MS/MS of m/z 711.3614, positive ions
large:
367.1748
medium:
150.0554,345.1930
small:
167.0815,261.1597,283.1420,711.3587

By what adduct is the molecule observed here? [2M+Na]+. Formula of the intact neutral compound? C18H24N4O3. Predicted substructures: amide; pyridine. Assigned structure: c1ccc(C(=O)NC2(c3noc(C)n3)CCCCCC2)c(OCC)n1. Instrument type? Bruker timsTOF Pro 2. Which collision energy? stepped 20/40/60 eV. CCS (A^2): 270.9.
